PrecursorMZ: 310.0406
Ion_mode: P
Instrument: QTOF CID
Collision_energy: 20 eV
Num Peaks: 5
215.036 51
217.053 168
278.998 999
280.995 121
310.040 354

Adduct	[M+Na]+
Neutral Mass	287.0511
Formula	C9H13N5O2S2
Fragments	278.998 C8H8N4NaO2S2+; 217.053 C8H10N4NaS+; 215.036 C8H8N4NaS+
Neutral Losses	CH5N (methylamine) to 278.998
Groups	sulfonamide; pyrazole; thiazole
Name	methyl({[2-(1-methyl-1H-pyrazol-3-yl)-1,3-thiazol-4-yl]methyl}sulfamoyl)amine
Smiles	CNS(=O)(=O)NCc1csc(-c2ccn(C)n2)n1
